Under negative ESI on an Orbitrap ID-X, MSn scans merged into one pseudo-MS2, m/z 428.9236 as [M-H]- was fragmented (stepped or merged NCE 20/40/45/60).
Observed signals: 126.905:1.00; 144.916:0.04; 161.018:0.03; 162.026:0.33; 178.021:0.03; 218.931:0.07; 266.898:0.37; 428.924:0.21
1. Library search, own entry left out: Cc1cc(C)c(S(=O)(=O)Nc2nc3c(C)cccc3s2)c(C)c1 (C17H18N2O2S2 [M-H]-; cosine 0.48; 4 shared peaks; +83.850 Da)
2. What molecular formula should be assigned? C14H11IN2O2S2
3. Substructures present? sulfonamide, benzene ring, thiazole
4. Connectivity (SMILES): c1cc(S(=O)(=O)Nc2nc3c(C)cccc3s2)ccc1I
